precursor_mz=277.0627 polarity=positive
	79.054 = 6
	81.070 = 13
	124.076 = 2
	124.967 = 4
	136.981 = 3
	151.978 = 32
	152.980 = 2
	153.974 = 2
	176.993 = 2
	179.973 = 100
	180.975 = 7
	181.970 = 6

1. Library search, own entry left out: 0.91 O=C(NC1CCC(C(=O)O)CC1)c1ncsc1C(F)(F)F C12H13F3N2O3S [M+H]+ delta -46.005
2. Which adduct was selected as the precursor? [M+H]+
3. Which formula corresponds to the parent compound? C11H11F3N2OS
4. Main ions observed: 179.973 C5HF3NOS+, 151.978 C4HF3NS+, 81.070 C6H9+
5. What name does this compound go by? rac-N-[(1R,5R)-bicyclo[3.1.0]hexan-1-yl]-5-(trifluoromethyl)-1,3-thiazole-4-carboxamide
6. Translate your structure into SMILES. O=C(NC12CCCC1C2)c1ncsc1C(F)(F)F
7. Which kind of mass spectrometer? Bruker timsTOF Pro 2
8. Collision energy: 40 eV
9. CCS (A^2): 153.8
